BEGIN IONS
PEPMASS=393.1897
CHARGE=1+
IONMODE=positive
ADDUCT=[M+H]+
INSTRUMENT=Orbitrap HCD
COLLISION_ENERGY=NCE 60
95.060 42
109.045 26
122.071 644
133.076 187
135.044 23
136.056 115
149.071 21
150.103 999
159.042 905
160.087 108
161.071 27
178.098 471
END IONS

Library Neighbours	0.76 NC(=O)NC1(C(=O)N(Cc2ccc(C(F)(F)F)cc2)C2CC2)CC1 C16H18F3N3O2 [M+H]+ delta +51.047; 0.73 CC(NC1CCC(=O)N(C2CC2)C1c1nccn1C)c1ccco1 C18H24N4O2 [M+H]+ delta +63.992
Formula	C20H23F3N4O
Smiles	NCC1CCCn2ncc(C(=O)N(Cc3ccccc3C(F)(F)F)C3CC3)c21
